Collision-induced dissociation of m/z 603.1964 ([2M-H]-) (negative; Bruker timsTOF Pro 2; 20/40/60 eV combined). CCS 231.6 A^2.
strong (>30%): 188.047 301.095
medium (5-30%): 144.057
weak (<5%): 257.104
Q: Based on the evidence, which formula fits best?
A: C14H14N4O4
Q: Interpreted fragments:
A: 257.104 C13H13N4O2-, 144.057 C8H6N3-
Q: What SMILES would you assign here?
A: O=C(O)C1COCCN1C(=O)c1ccc(-n2cncn2)cc1
